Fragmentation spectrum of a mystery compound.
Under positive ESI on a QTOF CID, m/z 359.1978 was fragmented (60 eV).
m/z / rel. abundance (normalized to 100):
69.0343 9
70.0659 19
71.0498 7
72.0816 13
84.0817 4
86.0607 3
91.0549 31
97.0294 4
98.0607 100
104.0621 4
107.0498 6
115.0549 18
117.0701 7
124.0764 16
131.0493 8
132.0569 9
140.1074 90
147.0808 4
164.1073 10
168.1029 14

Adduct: [M+H]+
Neutral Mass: 358.1893
Fragments: 140.1074 C8H14NO+; 115.0549 C9H7+; 98.0607 C5H8NO+; 91.0549 C7H7+; 70.0659 C4H8N+
Formula: C20H26N2O4
Smiles: COc1cccc(C2(NC(=O)C3CCC(C(=O)N4CCCC4)O3)CC2)c1
